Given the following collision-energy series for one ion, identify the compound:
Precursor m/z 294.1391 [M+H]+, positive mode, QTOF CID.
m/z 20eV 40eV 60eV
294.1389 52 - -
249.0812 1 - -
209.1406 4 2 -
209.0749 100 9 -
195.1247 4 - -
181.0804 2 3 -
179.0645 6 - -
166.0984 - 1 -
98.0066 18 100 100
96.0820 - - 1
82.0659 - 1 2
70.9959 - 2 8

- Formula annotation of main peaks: 98.0066 C4H4NS+
- What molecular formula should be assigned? C13H19N5OS
- Best-matching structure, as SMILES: c1(CN2CCC(c3nc(N(C)C)no3)CC2)cncs1
